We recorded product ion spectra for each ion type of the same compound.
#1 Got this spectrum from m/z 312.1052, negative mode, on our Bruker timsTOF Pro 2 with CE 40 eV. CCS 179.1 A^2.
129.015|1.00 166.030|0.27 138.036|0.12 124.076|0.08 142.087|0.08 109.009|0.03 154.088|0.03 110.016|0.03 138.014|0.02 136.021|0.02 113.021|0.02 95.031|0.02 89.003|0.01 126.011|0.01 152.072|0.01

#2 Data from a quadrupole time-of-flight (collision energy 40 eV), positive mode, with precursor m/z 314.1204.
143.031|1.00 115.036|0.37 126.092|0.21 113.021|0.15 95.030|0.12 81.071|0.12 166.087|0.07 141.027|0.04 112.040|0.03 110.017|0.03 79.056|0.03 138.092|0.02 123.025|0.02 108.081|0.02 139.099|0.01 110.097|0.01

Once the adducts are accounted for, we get 313.1125 from 312.1052 as [M-H]-; 313.1131 from 314.1204 as [M+H]+.
1. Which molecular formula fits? C15H17F2NO4
2. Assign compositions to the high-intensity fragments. from the [M+H]+ precursor, 143.031 C7H5F2O+; 126.092 C7H12NO+; 115.036 C6H5F2+; 113.021 C6H3F2+; 81.071 C6H9+
3. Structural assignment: O=C(COc1ccc(F)cc1F)NC1CCC(C(=O)O)CC1
